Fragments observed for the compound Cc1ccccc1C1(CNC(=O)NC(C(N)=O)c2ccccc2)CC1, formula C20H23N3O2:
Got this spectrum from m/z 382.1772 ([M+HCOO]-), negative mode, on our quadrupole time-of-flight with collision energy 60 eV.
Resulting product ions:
Mass	Abund
77.0401	28.2
104.0505	100.0
129.0699	5.2
130.0523	22.8
131.0877	67.0
138.0101	7.8
157.0655	5.3
CCS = 195.9
